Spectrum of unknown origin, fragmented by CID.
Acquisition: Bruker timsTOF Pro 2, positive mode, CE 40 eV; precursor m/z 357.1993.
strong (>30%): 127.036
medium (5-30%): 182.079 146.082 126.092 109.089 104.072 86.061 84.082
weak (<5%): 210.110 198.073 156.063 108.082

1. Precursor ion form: [M+H]+
2. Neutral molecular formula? C18H26F2N2O3
3. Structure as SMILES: CN(C)C(=O)COCC1CN(Cc2c(F)cccc2F)CC(C)(C)O1
